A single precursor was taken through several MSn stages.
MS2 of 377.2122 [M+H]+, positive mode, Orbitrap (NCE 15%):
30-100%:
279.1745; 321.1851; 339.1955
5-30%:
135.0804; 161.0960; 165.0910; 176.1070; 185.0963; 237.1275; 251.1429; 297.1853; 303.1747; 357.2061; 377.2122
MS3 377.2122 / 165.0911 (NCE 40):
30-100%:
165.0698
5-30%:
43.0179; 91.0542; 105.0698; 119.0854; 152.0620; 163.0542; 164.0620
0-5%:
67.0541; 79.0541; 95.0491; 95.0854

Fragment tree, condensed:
C22H30FO4+, minus C12H17FO2 gives C10H13O2+
Formula: C22H29FO4. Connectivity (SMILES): CC(=O)C1(O)CCC2C3CC(C)C4=CC(=O)C=CC4(C)C3(F)C(O)CC21C. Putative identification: fluorometholone.
